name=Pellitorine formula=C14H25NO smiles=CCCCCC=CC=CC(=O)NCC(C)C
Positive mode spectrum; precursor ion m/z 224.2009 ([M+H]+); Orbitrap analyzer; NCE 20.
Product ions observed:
57.0695:9 69.0694:6 81.0692:3 83.0852:3 95.0487:3 109.1008:2 151.1114:6 168.1382:6 224.2009:100
